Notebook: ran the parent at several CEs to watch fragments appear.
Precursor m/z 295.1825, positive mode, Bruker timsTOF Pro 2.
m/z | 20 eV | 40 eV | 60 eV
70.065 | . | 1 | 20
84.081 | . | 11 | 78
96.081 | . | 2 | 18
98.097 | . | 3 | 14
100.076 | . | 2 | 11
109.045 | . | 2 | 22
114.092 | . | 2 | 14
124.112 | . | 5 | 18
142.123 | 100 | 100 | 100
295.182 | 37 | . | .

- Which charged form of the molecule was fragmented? [M+H]+
- Which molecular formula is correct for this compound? C16H23FN2O2
- Suggested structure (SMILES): CC1CN(C(C)C(=O)NCc2ccccc2F)CC(C)O1
